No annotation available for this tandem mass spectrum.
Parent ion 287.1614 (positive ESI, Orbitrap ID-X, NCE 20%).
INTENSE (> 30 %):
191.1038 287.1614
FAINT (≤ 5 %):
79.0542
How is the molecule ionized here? [M+H]+. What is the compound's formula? C14H18N6O. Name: abacavir. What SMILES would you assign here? Nc1nc(NC2CC2)c2ncn(C3C=CC(CO)C3)c2n1.
